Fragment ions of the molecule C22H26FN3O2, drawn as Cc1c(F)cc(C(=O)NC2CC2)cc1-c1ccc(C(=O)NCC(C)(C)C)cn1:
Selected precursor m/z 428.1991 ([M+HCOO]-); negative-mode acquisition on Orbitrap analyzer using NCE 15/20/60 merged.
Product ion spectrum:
382.1918 100
44.9977 46
269.1085 22
186.0718 5
192.0828 4
428.1969 3
